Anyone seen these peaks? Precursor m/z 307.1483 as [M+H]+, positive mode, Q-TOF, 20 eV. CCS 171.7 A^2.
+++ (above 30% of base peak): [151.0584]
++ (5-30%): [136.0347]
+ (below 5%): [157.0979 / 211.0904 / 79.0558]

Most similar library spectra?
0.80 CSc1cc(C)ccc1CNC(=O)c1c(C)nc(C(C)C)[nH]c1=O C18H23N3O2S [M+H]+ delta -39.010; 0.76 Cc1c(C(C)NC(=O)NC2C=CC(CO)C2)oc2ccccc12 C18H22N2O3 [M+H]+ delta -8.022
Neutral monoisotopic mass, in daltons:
306.1402
What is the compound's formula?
C16H22N2O2S
Give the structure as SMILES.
CSc1ccccc1C(C)NC(=O)NC1C=CC(CO)C1
